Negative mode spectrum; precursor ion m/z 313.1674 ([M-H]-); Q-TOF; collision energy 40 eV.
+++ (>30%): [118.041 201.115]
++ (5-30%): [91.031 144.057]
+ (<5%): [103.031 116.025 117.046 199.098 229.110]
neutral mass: 314.1743
formula: C17H22N4O2
smiles: c1cc(NC2CCN(C(=O)C(C)(O)C3CC3)CC2)ncc1C#N
